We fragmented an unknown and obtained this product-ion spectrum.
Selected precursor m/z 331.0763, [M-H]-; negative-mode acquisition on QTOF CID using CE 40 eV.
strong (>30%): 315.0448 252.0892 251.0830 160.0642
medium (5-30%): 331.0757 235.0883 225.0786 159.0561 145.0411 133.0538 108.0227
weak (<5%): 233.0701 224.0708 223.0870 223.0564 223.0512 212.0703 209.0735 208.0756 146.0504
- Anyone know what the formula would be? C16H16N2O4S
- Compound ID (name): 2-methoxy-N-(2-oxo-1,2,3,4-tetrahydroquinolin-6-yl)benzene-1-sulfonamide
- Report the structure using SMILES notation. COc1ccccc1S(=O)(=O)Nc1ccc2c(c1)CCC(=O)N2
